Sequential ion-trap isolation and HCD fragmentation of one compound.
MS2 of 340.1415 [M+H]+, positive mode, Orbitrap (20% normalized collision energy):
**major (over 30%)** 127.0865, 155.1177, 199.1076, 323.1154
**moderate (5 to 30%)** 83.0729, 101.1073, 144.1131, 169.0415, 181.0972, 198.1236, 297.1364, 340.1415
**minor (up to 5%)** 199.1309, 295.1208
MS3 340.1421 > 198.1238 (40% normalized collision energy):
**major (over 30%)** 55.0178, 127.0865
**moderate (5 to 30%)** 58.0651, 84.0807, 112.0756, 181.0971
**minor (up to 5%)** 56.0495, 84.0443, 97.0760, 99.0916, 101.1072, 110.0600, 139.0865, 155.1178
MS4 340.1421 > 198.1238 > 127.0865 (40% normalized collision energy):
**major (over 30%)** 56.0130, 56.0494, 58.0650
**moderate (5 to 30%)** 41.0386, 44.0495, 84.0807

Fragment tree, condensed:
C16H23ClN3O3+ -(C7H7ClO)-> C9H16N3O2+ -(C3H5NO)-> C6H11N2O+
formula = C16H22ClN3O3
smiles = Cc1cc(Cl)ccc1OC(C)C(=O)N1CCCN(C(N)=O)CC1
